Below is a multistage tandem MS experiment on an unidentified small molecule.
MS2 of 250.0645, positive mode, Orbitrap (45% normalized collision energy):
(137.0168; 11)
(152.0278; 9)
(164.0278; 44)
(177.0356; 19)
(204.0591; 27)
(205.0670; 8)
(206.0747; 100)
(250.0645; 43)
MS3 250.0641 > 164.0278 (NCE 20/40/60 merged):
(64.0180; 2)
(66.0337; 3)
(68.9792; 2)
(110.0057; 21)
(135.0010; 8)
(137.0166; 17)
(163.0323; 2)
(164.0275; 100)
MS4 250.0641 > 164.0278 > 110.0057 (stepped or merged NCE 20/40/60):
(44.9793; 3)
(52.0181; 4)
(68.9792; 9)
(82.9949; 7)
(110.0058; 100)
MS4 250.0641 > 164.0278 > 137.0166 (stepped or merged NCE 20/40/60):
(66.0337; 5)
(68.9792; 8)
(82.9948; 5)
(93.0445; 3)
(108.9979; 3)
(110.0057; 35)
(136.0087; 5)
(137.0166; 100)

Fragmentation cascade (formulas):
C11H12N3O2S+ -(C4H6O2)-> C7H6N3S+ -(C2H2N2)-> C5H4NS+
C11H12N3O2S+ -(C4H6O2)-> C7H6N3S+ -(CHN)-> C6H5N2S+
Adduct	[M+H]+
Formula	C11H11N3O2S
Smiles	O=C(O)C1CCCN1c1ncnc2sccc12
